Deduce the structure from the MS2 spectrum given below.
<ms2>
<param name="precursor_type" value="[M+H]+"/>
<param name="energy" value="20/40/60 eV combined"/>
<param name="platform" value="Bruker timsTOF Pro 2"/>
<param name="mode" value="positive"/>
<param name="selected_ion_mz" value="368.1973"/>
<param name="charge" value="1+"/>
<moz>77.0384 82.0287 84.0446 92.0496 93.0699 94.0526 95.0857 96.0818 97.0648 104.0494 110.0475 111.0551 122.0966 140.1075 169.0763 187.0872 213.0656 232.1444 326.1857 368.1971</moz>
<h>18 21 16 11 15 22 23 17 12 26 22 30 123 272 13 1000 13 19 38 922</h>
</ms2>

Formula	C21H25N3O3
Smiles	CC(=O)N1CCC(CCC(=O)Nc2cnccc2Oc2ccccc2)CC1
Name	3-(1-acetylpiperidin-4-yl)-N-(4-phenoxypyridin-3-yl)propanamide
